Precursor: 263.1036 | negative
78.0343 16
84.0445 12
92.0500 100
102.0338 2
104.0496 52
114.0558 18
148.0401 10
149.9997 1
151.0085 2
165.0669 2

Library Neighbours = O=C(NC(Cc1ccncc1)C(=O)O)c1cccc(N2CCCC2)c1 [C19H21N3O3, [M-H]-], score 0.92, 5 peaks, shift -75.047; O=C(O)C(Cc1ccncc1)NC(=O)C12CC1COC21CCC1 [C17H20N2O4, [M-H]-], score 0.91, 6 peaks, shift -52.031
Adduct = [M-H]-
Neutral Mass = 264.1110
Candidate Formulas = C13H16N2O4 (-0.5 ppm), C16H15F3 (-6.5 ppm), C12H19F2O2P (+6.8 ppm); 18 CHNOPSFCl formulas within 10 ppm
Formula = C13H16N2O4
Precursor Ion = C13H15N2O4-
Smiles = O=C(NC(Cc1ccncc1)C(=O)O)C1CCOC1
Instrument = Bruker timsTOF Pro 2
Collision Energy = 40 eV
Ccs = 172.0
